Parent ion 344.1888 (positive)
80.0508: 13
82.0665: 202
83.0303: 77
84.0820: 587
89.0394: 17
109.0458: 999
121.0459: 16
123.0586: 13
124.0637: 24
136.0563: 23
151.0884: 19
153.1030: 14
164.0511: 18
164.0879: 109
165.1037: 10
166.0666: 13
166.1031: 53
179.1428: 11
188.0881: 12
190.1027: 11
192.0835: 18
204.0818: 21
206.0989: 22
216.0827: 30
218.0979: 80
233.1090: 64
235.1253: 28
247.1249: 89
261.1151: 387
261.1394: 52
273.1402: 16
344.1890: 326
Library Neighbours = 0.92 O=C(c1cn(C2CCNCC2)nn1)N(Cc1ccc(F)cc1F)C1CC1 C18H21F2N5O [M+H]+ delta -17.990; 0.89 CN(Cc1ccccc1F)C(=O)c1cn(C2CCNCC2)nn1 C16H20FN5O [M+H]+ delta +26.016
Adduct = [M+H]+
Neutral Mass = 343.1808
Formula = C18H22FN5O
Smiles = O=C(c1cn(C2CCNCC2)nn1)N(Cc1ccccc1F)C1CC1
Instrument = Bruker timsTOF Pro 2
Collision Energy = stepped 20/40/60 eV
Ccs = 184.3
